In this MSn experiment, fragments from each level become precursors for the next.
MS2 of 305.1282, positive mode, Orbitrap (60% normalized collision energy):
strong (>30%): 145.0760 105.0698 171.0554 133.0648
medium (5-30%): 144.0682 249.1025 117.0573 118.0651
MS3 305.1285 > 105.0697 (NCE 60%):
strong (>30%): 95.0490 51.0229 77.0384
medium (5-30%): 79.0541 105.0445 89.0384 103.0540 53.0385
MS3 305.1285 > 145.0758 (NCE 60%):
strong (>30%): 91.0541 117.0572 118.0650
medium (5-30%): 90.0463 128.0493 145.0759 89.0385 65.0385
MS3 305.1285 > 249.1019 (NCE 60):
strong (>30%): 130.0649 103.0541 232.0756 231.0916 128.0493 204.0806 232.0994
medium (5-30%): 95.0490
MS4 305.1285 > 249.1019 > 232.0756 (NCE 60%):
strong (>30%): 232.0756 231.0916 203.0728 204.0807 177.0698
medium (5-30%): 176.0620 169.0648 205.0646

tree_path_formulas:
C19H17N2O2+ -(C11H8N2O2)-> C8H9+
C19H17N2O2+ -(C10H8O2)-> C9H9N2+
C19H17N2O2+ -(C3H4O)-> C16H13N2O+ -(H3N)-> C16H10NO+
{"adduct": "[M+H]+", "formula": "C19H16N2O2", "smiles": "O=C(Nc1cnc2ccccc2c1)C1CCOc2ccccc21"}
